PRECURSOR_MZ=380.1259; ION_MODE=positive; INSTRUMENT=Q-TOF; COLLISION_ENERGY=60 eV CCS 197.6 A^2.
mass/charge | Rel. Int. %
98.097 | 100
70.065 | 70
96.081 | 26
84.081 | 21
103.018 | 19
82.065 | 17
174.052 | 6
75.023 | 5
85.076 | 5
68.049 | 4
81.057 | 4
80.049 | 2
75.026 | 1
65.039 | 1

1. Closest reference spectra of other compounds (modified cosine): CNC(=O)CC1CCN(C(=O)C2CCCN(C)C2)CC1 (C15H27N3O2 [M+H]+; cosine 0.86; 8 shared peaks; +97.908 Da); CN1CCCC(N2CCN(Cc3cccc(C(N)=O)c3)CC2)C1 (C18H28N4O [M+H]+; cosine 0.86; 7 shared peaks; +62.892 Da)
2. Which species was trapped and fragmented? [M+H]+
3. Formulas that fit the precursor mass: C15H20F3N3O3S (+2.3 ppm), C11H22ClF3N5O2P (+9.1 ppm), C13H20F2N5O4P (-9.2 ppm); 122 CHNOPSFCl formulas within 10 ppm
4. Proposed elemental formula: C15H20F3N3O3S
5. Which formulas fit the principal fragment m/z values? 98.097 C6H12N+; 96.081 C6H10N+; 70.065 C4H8N+
6. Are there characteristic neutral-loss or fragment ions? 84.081 = tetrahydropyridinium (piperidine type)
7. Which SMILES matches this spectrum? O=S(=O)(NC1CCCN(C)C1)c1ccc(C(=O)NCC(F)(F)F)cc1
